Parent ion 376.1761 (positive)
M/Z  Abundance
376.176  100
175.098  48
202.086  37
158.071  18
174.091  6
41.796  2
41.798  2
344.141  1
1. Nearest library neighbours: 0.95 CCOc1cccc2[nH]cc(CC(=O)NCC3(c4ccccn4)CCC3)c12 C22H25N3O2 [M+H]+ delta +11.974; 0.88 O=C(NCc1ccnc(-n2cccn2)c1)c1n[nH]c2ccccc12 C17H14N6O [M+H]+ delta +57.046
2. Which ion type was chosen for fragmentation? [M+H]+
3. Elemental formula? C21H21N5O2
4. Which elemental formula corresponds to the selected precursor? C21H22N5O2+
5. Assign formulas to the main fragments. 202.086 C12H12NO2+; 175.098 C9H11N4+; 174.091 C11H12NO+; 158.071 C9H8N3+
6. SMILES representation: O=C(CCC1Cc2ccccc2NC1=O)NCc1ccc(-n2ccnc2)nc1
7. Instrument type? Orbitrap ID-X
8. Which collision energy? NCE 20
